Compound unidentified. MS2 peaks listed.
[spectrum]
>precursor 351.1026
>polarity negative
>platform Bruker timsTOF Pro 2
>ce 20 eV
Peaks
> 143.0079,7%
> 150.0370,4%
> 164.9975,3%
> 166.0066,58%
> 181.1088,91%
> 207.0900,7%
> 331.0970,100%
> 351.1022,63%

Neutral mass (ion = [M-H]-): 351.1026 + 1.0073 = 352.1099 Da.
Of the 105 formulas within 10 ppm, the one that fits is C16H18ClFN4O2 (-1.0 ppm, RDBE 9).
Fragment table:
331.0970 C16H16ClN4O2-, loss of hydrogen fluoride (FH)
181.1088 C8H13N4O-, loss of C8H4ClFO
166.0066 C8H5ClNO-, loss of C8H12FN3O
150.0370 C8H5FNO-, loss of C8H12ClN3O
143.0079 C7H5ClF-, loss of C9H12N4O2
The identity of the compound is Cc1nnc(C2OCCC2CNC(=O)Cc2c(F)cccc2Cl)[nH]1, formula C16H18ClFN4O2.
